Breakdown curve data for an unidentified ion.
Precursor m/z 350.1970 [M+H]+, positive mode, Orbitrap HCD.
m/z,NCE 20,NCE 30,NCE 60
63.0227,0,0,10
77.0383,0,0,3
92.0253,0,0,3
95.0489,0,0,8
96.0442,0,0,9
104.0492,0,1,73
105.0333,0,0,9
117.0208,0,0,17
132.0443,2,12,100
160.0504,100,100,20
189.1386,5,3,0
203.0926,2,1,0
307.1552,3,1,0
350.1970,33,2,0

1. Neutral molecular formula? C20H23N5O
2. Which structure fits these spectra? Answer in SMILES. Cc1cccc(N2CCN(C(=O)c3ccc4c(c3)nnn4C)CC2)c1C
